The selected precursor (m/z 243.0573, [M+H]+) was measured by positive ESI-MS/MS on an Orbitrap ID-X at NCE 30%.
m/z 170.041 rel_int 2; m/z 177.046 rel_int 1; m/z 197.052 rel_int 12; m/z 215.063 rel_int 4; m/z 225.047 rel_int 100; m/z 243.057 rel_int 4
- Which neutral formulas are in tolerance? C10H8F2N2O3 (-1.1 ppm), C14H11O2P (+1.5 ppm), C5H9ClF2N6O (+2.4 ppm), C13H7FN2O2 (+3.6 ppm), C12H12ClFO2 (-4.0 ppm); 12 CHNOPSFCl formulas within 5 ppm
- Write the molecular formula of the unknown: C10H8F2N2O3
- Which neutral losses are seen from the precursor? H2O (water) to 225.047, CO (carbon monoxide) to 215.063, CH2O2 (formic acid (or H2O + CO)) to 197.052
- Give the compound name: 2,4-difluoro-5-(2-oxoimidazolidin-1-yl)benzoic acid
- Identify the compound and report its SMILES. O=C(O)c1cc(N2CCNC2=O)c(F)cc1F
